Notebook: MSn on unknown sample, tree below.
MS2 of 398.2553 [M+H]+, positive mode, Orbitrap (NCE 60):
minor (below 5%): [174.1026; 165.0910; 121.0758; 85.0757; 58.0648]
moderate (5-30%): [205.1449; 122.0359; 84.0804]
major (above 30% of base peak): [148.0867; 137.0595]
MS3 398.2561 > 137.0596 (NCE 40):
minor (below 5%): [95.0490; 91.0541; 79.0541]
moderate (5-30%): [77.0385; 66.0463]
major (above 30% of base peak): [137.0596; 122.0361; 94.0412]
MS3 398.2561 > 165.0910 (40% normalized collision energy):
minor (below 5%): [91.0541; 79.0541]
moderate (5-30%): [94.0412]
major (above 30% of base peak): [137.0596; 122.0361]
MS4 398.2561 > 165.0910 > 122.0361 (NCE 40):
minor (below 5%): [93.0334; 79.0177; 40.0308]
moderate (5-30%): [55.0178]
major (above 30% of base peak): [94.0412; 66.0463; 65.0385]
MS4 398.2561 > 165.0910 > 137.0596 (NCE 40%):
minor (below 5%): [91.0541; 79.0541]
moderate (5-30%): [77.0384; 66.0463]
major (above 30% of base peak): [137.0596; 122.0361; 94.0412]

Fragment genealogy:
C22H32N5O2+ -(C14H23N5)-> C8H9O2+
C22H32N5O2+ -(C12H19N5)-> C10H13O2+ -(C3H7)-> C7H6O2+
C22H32N5O2+ -(C12H19N5)-> C10H13O2+ -(C2H4)-> C8H9O2+
formula	C22H31N5O2
class	Organoheterocyclic compounds > Diazinanes > Piperazines
smiles	C(c1ccc(OCC)c(OC)c1)N1CCc2nc(N3CCN(C)CC3)ncc2C1
name	1-{6-[(4-ETHOXY-3-METHOXYPHENYL)METHYL]-5H,6H,7H,8H-PYRIDO[4,3-D]PYRIMIDIN-2-YL}-4-METHYLPIPERAZINE
